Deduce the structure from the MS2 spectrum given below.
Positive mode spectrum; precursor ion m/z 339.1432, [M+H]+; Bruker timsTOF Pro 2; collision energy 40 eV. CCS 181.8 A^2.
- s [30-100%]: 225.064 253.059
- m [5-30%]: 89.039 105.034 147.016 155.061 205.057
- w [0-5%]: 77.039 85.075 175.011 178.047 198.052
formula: C16H17F3N4O
smiles: O=C(c1ccc(Cn2ccc(C(F)(F)F)n2)cc1)N1CCNCC1
